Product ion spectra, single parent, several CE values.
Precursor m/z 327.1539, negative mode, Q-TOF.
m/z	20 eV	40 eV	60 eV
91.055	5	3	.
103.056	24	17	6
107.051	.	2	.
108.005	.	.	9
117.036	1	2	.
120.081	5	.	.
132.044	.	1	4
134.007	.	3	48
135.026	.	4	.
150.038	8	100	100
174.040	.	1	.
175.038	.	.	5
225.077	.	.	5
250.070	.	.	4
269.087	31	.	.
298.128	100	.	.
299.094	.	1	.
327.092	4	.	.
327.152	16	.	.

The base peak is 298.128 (C18H20NOS-) when the collision energy is low and 150.038 (C8H8NS-) when it is high.
Question: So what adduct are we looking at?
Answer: [M-H]-
Question: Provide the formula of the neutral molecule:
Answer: C19H24N2OS
Question: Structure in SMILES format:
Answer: CCSc1ccc(C(C)NC(=O)C(CN)c2ccccc2)cc1
